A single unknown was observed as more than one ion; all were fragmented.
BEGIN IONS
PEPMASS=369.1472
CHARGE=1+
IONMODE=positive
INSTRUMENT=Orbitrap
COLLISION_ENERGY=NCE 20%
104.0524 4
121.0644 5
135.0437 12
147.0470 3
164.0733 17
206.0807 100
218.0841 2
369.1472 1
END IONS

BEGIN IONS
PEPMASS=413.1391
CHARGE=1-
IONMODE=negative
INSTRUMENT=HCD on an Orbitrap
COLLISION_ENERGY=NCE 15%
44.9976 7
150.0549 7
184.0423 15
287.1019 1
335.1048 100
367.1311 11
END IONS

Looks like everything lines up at 368.1399 from 369.1472 as [M+H]+; 368.1409 from 413.1391 as [M+HCOO]- neutral.
formula	C17H24N2O5S
fragments	from the [M+H]+ precursor, 206.0807 C11H12NO3+, 164.0733 C6H14NO2S+, 135.0437 C8H7O2+, 104.0524 C4H10NS+
smiles	C(CCSC)(NC(=O)CCNC(=O)c1cccc(OC)c1)C(=O)OC
